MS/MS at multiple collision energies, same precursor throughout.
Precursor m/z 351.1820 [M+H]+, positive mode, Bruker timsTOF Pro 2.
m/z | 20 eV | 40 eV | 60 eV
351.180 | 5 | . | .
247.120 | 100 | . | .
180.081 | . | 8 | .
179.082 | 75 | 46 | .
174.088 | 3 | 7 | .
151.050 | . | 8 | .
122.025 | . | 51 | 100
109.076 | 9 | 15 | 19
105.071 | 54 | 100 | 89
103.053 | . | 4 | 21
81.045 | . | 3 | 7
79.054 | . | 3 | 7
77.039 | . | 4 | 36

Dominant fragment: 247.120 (C12H15N4O2+) at low energy, 122.025 (C6H4NO2+) at high energy.
1. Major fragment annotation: 247.120 C12H15N4O2+, 179.082 C9H11N2O2+, 122.025 C6H4NO2+, 109.076 C6H9N2+, 105.071 C8H9+, 103.053 C8H7+, 77.039 C6H5+
2. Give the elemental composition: C20H22N4O2
3. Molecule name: 6-(1-phenylethoxy)-N-[3-(1H-pyrazol-1-yl)propyl]pyridine-3-carboxamide
4. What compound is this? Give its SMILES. CC(Oc1ccc(C(=O)NCCCn2cccn2)cn1)c1ccccc1
